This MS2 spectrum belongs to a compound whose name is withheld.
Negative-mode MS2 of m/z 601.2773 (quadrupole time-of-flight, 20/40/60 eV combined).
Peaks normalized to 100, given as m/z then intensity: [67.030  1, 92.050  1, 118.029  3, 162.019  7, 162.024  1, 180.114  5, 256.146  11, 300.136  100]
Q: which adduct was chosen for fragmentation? [2M-H]-
Molecular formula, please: C16H19N3O3
Molecular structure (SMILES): CCC(CC)n1nccc1C(=O)Nc1cccc(C(=O)O)c1
